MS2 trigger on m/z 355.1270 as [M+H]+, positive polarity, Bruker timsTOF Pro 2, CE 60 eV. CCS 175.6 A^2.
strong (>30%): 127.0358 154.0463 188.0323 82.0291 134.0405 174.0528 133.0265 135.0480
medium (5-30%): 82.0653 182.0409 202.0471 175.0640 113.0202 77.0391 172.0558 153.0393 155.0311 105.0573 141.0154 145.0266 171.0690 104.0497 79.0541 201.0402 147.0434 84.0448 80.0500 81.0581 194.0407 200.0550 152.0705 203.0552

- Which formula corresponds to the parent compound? C17H17F3N2O3
- Annotated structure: Cc1noc(C(C)C)c1C(=O)N1CCOc2c1cccc2C(F)(F)F
- Library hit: 4-[3-methyl-5-(propan-2-yl)-1,2-oxazole-4-carbonyl]-8-(trifluoromethyl)-3,4-dihydro-2H-1,4-benzoxazine
